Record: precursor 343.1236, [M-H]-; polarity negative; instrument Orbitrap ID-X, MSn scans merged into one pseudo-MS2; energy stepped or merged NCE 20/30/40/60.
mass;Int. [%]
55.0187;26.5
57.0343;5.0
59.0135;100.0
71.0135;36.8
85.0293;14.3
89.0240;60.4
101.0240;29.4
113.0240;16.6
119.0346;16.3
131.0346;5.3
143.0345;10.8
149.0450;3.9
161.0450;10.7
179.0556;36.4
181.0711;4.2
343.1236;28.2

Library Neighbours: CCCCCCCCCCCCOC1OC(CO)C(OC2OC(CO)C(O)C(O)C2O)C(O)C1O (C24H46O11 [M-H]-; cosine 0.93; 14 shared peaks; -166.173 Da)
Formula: C12H24O11
Fragments: 179.0556 C6H11O6-, 119.0346 C4H7O4-, 113.0240 C5H5O3-, 101.0240 C4H5O3-, 89.0240 C3H5O3-, 71.0135 C3H3O2-, 59.0135 C2H3O2-, 55.0187 C3H3O-
Diagnostic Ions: 113.0240 = hexuronic-acid or hexose ring fragment, 59.0135 = acetate or sugar cross-ring ion
Np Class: Carbohydrates; Saccharides
Smiles: OCC(O)C(O)C(OC1OC(CO)C(O)C(O)C1O)C(O)CO
